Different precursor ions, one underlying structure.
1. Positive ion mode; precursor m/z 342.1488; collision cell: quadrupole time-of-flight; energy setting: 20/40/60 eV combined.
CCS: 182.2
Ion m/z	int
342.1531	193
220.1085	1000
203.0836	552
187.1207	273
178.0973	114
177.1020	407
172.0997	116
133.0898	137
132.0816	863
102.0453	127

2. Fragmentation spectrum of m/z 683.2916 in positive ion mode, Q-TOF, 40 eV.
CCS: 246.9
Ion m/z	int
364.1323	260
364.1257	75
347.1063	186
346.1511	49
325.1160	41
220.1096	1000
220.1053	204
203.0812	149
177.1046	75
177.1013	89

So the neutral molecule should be 341.1415 from 342.1488 as [M+H]+, 341.1422 from 683.2916 as [2M+H]+.
{"formula": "C15H23N3O4S", "fragments": "from the [2M+H]+ precursor, 220.1096 C11H14N3O2+, 203.0812 C11H11N2O2+, 177.1013 C10H13N2O+", "smiles": "CC(Nc1ccc(CS(=O)(=O)C(C)(C)C)cc1)C(=O)NC(N)=O", "name": "[2-({4-[(2-methylpropane-2-sulfonyl)methyl]phenyl}amino)propanoyl]urea"}
